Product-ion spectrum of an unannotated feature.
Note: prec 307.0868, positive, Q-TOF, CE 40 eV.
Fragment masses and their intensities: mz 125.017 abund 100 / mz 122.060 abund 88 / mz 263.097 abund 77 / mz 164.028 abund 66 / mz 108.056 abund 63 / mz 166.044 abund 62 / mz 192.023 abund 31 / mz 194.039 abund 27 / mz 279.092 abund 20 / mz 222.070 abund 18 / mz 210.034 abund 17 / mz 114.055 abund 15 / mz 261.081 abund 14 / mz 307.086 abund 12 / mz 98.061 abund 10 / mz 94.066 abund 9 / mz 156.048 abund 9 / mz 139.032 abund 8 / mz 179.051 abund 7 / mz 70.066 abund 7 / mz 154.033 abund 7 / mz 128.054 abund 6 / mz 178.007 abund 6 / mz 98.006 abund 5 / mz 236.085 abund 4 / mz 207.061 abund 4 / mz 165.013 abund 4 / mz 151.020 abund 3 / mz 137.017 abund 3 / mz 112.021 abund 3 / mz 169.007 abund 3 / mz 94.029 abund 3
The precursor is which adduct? [M+H]+
Enter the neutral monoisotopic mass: 306.0787
What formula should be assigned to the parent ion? C13H15N4O3S+
Propose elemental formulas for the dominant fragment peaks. 263.097 C12H15N4OS+, 192.023 C8H6N3OS+, 166.044 C7H8N3S+, 164.028 C7H6N3S+, 125.017 C5H5N2S+
Interpret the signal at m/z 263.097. C12H15N4OS+
Annotated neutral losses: CO2 (carbon dioxide) to 263.097
List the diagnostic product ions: 70.066 = pyrrolinium (proline/pyrrolidine immonium)
Suggest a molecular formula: C13H14N4O3S
What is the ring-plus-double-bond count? 9
Functional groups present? carboxylic acid; amide; pyrrolidine; pyrazole; thiazole
Which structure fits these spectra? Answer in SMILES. Cn1cc(-c2ncc(C(=O)N3CCCC3C(=O)O)s2)cn1
